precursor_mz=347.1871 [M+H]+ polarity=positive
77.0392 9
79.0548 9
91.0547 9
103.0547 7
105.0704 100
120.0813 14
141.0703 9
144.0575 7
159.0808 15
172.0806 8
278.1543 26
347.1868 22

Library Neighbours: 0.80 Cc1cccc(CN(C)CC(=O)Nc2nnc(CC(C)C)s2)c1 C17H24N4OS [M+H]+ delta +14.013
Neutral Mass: 346.1794
Candidate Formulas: C21H22N4O (+1.3 ppm), C14H28F2O7 (-1.4 ppm), C17H28ClFN2O2 (-7.3 ppm), C12H25F3N4O4 (-8.6 ppm), C19H32Cl2O (-9.2 ppm); 44 CHNOPSFCl formulas within 10 ppm
Formula: C21H22N4O
Fragments: 278.1543 C19H20NO+; 159.0808 C11H11O+; 141.0703 C11H9+; 120.0813 C8H10N+; 105.0704 C8H9+; 91.0547 C7H7+; 79.0548 C6H7+; 77.0392 C6H5+
Diagnostic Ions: 91.0547 = benzyl/tropylium; 77.0392 = phenyl
Name: 2-(2-methylphenyl)-N-({3-[(1H-1,2,4-triazol-1-yl)methyl]phenyl}methyl)cyclopropane-1-carboxamide
Smiles: Cc1ccccc1C1CC1C(=O)NCc1cccc(Cn2cncn2)c1
Instrument: Bruker timsTOF Pro 2
Collision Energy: 20/40/60 eV combined
Ccs: 181.8
